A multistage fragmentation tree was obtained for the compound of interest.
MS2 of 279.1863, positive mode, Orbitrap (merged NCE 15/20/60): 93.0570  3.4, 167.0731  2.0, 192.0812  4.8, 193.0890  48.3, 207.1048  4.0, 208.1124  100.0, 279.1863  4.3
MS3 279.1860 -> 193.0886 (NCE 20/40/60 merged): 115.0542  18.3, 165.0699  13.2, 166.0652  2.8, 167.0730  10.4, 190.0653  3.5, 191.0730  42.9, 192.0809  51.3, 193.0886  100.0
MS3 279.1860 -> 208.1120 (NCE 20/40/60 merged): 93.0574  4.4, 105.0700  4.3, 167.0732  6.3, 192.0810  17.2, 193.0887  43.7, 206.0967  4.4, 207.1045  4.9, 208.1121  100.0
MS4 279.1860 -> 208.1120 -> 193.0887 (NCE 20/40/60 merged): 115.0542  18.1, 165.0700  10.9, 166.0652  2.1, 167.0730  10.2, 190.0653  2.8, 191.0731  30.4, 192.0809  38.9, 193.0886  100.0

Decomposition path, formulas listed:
C19H23N2+ -(C5H12N)-> C14H11N+
C19H23N2+ -(C4H9N)-> C15H14N+ -(CH3)-> C14H11N+
Adduct: [M+H]+
Neutral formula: C19H22N2
Title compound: triprolidine
SMILES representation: Cc1ccc(C(=CCN2CCCC2)c2ccccn2)cc1
